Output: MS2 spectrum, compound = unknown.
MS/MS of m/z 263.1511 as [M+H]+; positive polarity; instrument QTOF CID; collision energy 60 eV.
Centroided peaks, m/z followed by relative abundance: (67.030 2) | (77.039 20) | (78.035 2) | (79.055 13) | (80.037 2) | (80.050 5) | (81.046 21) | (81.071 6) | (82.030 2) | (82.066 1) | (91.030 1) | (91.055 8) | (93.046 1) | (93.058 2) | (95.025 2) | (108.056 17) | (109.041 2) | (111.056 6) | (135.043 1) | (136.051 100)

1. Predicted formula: C13H18N4O2
2. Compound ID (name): N-(3-methylpyridazin-4-yl)-6-oxa-2-azaspiro[3.5]nonane-2-carboxamide
3. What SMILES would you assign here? Cc1nnccc1NC(=O)N1CC2(CCCOC2)C1
